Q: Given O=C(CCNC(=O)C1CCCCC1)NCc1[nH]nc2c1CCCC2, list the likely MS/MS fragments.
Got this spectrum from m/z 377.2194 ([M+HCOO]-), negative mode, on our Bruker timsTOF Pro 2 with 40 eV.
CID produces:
70.0301 24 C3H4NO-
126.0926 100 C7H12NO-
179.1183 16 C10H15N2O-
197.1295 97 C10H17N2O2-
204.1146 31 C11H14N3O-
Collision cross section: 189.9
